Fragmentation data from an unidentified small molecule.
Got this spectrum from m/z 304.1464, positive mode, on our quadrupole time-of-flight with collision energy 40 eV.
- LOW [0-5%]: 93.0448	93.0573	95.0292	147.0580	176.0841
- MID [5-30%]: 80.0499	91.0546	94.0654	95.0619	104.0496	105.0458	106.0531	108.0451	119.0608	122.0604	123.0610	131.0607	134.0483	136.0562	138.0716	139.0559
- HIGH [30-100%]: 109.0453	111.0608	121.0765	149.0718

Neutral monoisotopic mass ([M+H]+): 304.1464 - 1.0073 = 303.1391 Da
Formula: C16H18FN3O2, +2.7 ppm, RDBE 9 (one of 27 candidates at 10 ppm).
Breaking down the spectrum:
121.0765 C7H9N2+, loss of C9H10FNO2
119.0608 C7H7N2+, loss of C9H12FNO2
111.0608 C7H8F+, loss of C9H11N3O2
109.0453 C7H6F+, loss of C9H13N3O2; fluorobenzyl
94.0654 C6H8N+, loss of C10H11FN2O2
91.0546 C7H7+, loss of C9H12FN3O2; benzyl/tropylium
80.0499 C5H6N+, loss of C11H13FN2O2
Name: (1R,2R)-N-{[3-fluoro-4-(hydroxymethyl)phenyl]methyl}-2-(1-methyl-1H-pyrazol-4-yl)cyclopropane-1-carboxamide; Formula: C16H18FN3O2; SMILES: Cn1cc(C2CC2C(=O)NCc2ccc(CO)c(F)c2)cn1
